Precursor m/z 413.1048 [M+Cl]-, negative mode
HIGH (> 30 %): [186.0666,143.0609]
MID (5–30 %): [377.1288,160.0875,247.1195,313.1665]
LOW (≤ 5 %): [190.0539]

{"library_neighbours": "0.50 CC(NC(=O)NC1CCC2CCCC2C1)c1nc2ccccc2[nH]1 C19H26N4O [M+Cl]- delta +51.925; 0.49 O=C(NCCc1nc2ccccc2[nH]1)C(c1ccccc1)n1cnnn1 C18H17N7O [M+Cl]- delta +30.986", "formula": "C17H22N4O4S", "fragments": "377.1288 C17H21N4O4S-, 313.1665 C17H21N4O2-, 247.1195 C12H15N4O2-, 186.0666 C10H8N3O-, 160.0875 C9H10N3-", "neutral_losses": "ClH (hydrogen chloride) to 377.1288", "smiles": "CC(NC(=O)N1CCOC2(CCS(=O)(=O)C2)C1)c1nc2ccccc2[nH]1", "instrument": "Orbitrap ID-X", "collision_energy": "NCE 30"}
